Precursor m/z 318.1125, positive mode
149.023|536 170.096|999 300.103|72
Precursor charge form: [M+H]+. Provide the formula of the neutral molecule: C20H15NO3. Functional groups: carboxylic acid, amide, benzene ring. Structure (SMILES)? O=C(O)c1ccccc1C(=O)Nc1ccc(-c2ccccc2)cc1. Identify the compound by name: Kartogenin. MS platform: Orbitrap ID-X. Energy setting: NCE 20%.
